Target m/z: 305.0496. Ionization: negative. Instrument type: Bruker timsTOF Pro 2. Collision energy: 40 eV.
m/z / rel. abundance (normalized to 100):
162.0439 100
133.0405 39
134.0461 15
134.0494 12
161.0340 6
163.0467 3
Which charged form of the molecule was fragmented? [M-H]-
Candidate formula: C15H12ClFN2O2
Substructure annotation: lactam, aniline nitrogen, benzene ring, aryl fluoride, aryl chloride
Molecular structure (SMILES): O=C1COc2cc(NCc3ccc(F)c(Cl)c3)ccc2N1
